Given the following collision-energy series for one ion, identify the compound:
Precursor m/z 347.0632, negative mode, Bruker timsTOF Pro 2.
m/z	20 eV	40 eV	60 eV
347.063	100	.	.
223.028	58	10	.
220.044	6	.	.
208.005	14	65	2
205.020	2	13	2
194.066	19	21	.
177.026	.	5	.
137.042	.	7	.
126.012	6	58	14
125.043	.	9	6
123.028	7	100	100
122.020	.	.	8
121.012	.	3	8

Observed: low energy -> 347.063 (C17H16ClN2O2S-) base peak; high energy -> 123.028 (C7H7S-) base peak.
1. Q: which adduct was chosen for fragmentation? [M-H]-
2. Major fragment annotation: 223.028 C10H8ClN2O2-; 208.005 C9H5ClN2O2-; 194.066 C10H12NOS-; 126.012 C6H5ClN-; 123.028 C7H7S-
3. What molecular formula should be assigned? C17H17ClN2O2S
4. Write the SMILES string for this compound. CN(CC(=O)Nc1cccc(Cl)c1)C(=O)c1cc2c(s1)CCC2
5. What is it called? N-(3-chlorophenyl)-2-(1-{4H,5H,6H-cyclopenta[b]thiophen-2-yl}-N-methylformamido)acetamide
